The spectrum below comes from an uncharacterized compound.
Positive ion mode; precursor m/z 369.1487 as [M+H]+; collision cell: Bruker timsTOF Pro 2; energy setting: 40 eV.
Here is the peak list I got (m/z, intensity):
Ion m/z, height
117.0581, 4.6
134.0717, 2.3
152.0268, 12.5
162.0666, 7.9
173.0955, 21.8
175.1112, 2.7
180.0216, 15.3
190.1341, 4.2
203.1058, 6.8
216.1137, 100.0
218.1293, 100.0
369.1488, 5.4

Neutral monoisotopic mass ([M+H]+): 369.1487 - 1.0073 = 368.1414 Da
Mass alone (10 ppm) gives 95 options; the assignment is C20H21ClN4O, error +2.8 ppm, RDBE 12.
Consistent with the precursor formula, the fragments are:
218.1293 C12H16N3O+, loss of C8H6ClN
216.1137 C12H14N3O+, loss of C8H8ClN
190.1341 C11H16N3+, loss of C9H6ClNO
180.0216 C9H7ClNO+, loss of C11H15N3
162.0666 C8H8N3O+, loss of C12H14ClN
152.0268 C8H7ClN+, loss of C12H15N3O
117.0581 C8H7N+, loss of C12H15ClN3O
Pieces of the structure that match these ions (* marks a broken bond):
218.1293 *C(=O)c1cnc2c(c1)c(C(C)(C)C)nn2C
216.1137 *C(=O)c1cnc2c(c1)c(C(C)(C)C)nn2C
190.1341 *c1cnc2c(c1)c(C(C)(C)C)nn2C
180.0216 *C(=O)N1Cc2cccc(Cl)c2C1
Output: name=2-{3-tert-butyl-1-methyl-1H-pyrazolo[3,4-b]pyridine-5-carbonyl}-4-chloro-2,3-dihydro-1H-isoindole; formula=C20H21ClN4O; smiles=Cn1nc(C(C)(C)C)c2cc(C(=O)N3Cc4cccc(Cl)c4C3)cnc21
